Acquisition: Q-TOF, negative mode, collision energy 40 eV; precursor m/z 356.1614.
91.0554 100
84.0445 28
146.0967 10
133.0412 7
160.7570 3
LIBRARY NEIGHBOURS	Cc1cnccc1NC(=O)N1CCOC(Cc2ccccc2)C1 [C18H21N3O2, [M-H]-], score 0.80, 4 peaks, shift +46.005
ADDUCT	[M+HCOO]-
FORMULA	C18H21N3O2
SMILES	O=C(NCc1cccnc1)N1CCOC(Cc2ccccc2)C1
NAME	2-benzyl-N-[(pyridin-3-yl)methyl]morpholine-4-carboxamide
